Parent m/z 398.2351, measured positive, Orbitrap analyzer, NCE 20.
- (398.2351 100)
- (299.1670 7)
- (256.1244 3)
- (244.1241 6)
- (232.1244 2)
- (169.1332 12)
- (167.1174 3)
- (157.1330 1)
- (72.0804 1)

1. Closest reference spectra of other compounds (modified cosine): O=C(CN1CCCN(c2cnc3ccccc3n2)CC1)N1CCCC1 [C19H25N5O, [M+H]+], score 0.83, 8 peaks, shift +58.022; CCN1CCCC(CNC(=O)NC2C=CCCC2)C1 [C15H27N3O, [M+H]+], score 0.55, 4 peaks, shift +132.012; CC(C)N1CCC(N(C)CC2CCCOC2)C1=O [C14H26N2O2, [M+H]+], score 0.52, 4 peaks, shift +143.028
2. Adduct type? [M+H]+
3. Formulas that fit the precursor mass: C22H28FN5O (+0.1 ppm), C24H32ClN3 (-1.6 ppm), C17H31N7O2S (+4.6 ppm); 23 CHNOPSFCl formulas within 5 ppm
4. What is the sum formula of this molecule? C22H28FN5O
5. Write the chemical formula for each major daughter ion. 299.1670 C17H20FN4+; 244.1241 C14H15FN3+; 169.1332 C9H17N2O+
6. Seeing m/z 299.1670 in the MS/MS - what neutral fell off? C5H9NO
7. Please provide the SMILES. O=C(CN1CCCN(c2ccnc(Cc3ccc(F)cc3)n2)CC1)N1CCCC1
